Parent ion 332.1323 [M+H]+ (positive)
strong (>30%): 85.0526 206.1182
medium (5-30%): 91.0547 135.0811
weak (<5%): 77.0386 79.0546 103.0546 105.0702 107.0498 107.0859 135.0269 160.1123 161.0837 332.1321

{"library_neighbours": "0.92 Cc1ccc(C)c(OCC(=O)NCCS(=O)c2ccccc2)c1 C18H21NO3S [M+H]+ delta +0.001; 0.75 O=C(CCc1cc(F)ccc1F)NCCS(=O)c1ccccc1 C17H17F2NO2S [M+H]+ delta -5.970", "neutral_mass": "331.1242", "formula": "C18H21NO3S", "fragments": "206.1182 C12H16NO2+; 135.0811 C9H11O+; 107.0859 C8H11+; 91.0547 C7H7+; 85.0526 C4H7NO+", "diagnostic_ions": "91.0547 = benzyl/tropylium", "smiles": "CCc1ccc(OCC(=O)NCCS(=O)c2ccccc2)cc1", "instrument": "Bruker timsTOF Pro 2", "collision_energy": "20/40/60 eV combined", "ccs": "183.4"}
